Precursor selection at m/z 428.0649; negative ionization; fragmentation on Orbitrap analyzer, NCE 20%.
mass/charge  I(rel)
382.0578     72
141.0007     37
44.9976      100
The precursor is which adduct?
[M+HCOO]-
Empirical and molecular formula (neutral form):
C17H18FNO4S2
Neutral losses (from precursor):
CH2O2 (formic acid from the adduct) to 382.0578
Identify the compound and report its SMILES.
O=S(=O)(c1ccccc1)C1CCN(S(=O)(=O)Cc2cccc(F)c2)C1
